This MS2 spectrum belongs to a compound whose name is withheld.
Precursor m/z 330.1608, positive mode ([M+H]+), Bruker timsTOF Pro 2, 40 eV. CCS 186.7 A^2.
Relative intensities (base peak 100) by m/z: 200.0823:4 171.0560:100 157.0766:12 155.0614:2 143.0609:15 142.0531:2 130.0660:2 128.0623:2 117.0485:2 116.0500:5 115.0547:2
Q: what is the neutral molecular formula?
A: C21H19N3O
Q: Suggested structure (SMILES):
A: O=C(c1ccc(-n2cccn2)cc1)N1CC=C(c2ccccc2)CC1
